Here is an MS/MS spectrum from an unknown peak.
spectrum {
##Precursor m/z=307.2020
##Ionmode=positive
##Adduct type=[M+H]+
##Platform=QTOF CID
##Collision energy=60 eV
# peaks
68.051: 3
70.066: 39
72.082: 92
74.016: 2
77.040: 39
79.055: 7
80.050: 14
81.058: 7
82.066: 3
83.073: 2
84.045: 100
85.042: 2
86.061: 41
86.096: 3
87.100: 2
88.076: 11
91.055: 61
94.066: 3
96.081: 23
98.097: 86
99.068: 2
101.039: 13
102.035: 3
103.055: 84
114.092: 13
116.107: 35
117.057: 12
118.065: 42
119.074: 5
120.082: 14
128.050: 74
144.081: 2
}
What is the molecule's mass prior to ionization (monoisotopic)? 306.1943. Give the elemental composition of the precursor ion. C17H27N2O3+. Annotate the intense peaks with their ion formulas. 128.050 C9H6N+; 118.065 C8H8N+; 103.055 C8H7+; 98.097 C6H12N+; 91.055 C7H7+; 86.061 C4H8NO+; 84.045 C4H6NO+; 72.082 C4H10N+. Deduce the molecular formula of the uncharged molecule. C17H26N2O3. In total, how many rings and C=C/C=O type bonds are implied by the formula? 6. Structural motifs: urea; benzene ring. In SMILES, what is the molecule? CCOC(CNC(=O)N1CCCOC(C)C1)c1ccccc1.
